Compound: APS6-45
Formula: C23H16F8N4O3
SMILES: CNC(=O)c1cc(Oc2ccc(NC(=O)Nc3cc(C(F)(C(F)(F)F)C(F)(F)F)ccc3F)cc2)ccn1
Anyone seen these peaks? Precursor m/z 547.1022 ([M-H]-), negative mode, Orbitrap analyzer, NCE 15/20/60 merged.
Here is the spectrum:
peak(547.1007, 5)[C23H15F8N4O3-]  peak(527.0946, 3)[C23H14F7N4O3-]  peak(278.0209, 100)[C9H4F8N-]  peak(268.0717, 3)  peak(258.0151, 22)[C9H3F7N-]  peak(242.0925, 2)  peak(238.0091, 27)[C9H2F6N-]  peak(218.0030, 13)[C9HF5N-]  peak(197.9969, 5)
